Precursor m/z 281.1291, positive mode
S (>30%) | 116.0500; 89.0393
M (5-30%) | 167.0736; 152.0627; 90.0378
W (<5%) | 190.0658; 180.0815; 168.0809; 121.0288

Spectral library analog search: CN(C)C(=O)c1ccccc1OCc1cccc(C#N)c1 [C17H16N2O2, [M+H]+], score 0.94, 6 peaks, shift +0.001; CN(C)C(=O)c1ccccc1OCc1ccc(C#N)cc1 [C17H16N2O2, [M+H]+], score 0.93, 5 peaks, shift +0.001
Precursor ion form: [M+H]+
Which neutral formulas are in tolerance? C10H16N8S (-0.1 ppm), C11H22Cl2N4 (-1.2 ppm), C17H16N2O2 (+2.3 ppm), C9H21ClN6S (-6.7 ppm); 23 CHNOPSFCl formulas within 10 ppm
Proposed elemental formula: C17H16N2O2
What's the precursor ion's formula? C17H17N2O2+
Assign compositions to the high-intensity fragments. 180.0815 C13H10N+, 152.0627 C12H8+, 121.0288 C7H5O2+, 116.0500 C8H6N+, 89.0393 C7H5+
Can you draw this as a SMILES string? CN(C)C(=O)c1ccccc1OCc1ccccc1C#N
Any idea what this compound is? 2-[(2-cyanophenyl)methoxy]-N,N-dimethylbenzamide
Which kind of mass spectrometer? Bruker timsTOF Pro 2
Which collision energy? 60 eV
